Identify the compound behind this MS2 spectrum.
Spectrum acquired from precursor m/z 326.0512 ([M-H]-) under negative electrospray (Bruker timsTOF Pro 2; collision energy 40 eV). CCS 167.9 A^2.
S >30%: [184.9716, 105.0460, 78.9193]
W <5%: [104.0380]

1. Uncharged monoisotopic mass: 327.0582
2. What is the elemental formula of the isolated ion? C13H17BrN3O2-
3. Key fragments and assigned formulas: 184.9716 C6H6BrN2-; 105.0460 C6H5N2-; 78.9193 Br-
4. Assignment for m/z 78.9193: Br-
5. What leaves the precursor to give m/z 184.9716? C7H11NO2
6. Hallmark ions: 78.9193 = bromide
7. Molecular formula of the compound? C13H18BrN3O2
8. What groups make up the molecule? methoxy, urea, pyridine, aryl bromide
9. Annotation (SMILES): COCC1(NC(=O)Nc2ccnc(C)c2Br)CCC1
10. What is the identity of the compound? 1-(3-bromo-2-methylpyridin-4-yl)-3-[1-(methoxymethyl)cyclobutyl]urea
